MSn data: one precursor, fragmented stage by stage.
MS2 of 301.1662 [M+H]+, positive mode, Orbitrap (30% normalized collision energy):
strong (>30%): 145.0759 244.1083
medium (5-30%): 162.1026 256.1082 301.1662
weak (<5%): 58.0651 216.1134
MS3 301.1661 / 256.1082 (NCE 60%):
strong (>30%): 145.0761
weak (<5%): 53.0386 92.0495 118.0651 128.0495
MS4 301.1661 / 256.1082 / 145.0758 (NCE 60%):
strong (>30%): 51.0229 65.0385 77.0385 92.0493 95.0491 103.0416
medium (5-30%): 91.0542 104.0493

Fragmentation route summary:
C16H21N4O2+, minus C2H7N gives C14H14N3O2+, minus C5H5NO2 gives C9H9N2+
Question: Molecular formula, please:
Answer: C16H20N4O2
Question: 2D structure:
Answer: N1(CC)CC(C(=O)NCc2nc3ccccc3n2C)CC1=O
Question: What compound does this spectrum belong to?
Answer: 1-ethyl-N-[(1-methyl-1H-1,3-benzodiazol-2-yl)methyl]-5-oxopyrrolidine-3-carboxamide
